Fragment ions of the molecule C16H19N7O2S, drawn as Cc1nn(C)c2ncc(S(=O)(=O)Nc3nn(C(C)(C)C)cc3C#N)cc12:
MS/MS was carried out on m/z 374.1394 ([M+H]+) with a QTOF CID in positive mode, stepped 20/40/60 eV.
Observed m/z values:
(318.077 100) (147.080 77) (146.072 24) (374.140 15) (320.074 7) (210.034 4) (254.115 4) (119.061 3) (162.067 3) (252.100 2) (174.078 2)
